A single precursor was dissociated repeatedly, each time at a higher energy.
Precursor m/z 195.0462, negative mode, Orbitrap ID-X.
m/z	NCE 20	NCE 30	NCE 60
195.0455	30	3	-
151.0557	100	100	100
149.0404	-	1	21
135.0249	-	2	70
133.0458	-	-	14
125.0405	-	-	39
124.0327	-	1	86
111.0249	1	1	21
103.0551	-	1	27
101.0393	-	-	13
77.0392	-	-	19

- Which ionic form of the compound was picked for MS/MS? [M-H]-
- Exercise: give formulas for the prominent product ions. 151.0557 C9H8FO-; 149.0404 C9H6FO-; 135.0249 C8H4FO-; 133.0458 C9H6F-; 125.0405 C7H6FO-; 124.0327 C7H5FO-; 111.0249 C6H4FO-; 103.0551 C8H7-
- Top-ranked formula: C10H9FO3
- What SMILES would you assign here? O=C(O)C1CCc2cc(F)ccc2O1
